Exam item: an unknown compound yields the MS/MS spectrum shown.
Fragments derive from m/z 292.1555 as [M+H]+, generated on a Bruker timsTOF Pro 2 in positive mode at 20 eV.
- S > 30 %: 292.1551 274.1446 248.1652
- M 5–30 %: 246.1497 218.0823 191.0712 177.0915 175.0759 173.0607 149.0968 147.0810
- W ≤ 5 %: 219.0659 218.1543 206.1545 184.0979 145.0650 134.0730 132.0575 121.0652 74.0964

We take [M+H]+, so the intact neutral weighs 292.1555 - 1.0073 = 291.1482 Da.
Exam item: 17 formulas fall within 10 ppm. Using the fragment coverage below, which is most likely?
C9H21N7O2S +1.6 ppm, 81%
C16H21NO4 +4.0 ppm, 100%
C10H22N5O3P +7.5 ppm, 81%
Highest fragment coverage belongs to C16H21NO4, which deviates by +4.0 ppm and has RDBE 7.
Product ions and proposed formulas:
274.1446 C16H20NO3+, loss of water (H2O)
248.1652 C15H22NO2+, loss of carbon dioxide (CO2)
246.1497 C15H20NO2+, loss of formic acid (or H2O + CO) (CH2O2)
191.0712 C11H11O3+, loss of C5H11NO
175.0759 C11H11O2+, loss of C5H11NO2
149.0968 C10H13O+, loss of C6H9NO3
147.0810 C10H11O+, loss of C6H11NO3
Annotated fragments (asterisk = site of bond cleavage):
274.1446 *C(=O)C1CC(=O)N(CCCC)C1c1ccc(OC)cc1
248.1652 *C1CC(=O)N(CCCC)C1c1ccc(OC)cc1
246.1497 *C1CC(=O)N(CCCC)C1c1ccc(OC)cc1
191.0712 *CC(C(=O)O)C(*)c1ccc(OC)cc1
Conclusion: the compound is CCCCN1C(=O)CC(C(=O)O)C1c1ccc(OC)cc1, formula C16H21NO4.
